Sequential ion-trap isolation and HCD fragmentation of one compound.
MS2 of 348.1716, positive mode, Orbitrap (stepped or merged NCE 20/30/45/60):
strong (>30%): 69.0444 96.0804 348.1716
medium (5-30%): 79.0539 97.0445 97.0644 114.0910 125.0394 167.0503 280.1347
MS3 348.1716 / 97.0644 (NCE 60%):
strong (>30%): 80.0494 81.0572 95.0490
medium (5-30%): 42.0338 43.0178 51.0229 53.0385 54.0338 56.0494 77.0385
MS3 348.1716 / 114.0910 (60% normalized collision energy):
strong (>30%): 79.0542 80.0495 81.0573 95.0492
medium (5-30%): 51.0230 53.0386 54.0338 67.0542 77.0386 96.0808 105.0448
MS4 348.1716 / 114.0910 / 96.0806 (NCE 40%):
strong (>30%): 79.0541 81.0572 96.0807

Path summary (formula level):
C18H23FN3O3+, minus C12H14FN3O2 gives C6H9O+
C18H23FN3O3+, minus C12H11FN2O2 gives C6H12NO+, minus H2O gives C6H10N+
1. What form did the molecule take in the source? [M+H]+
2. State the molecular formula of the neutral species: C18H22FN3O3
3. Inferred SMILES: c1ccc(F)c(OCCC(=O)NC2CC(Cn3ccnc3)CC2O)c1
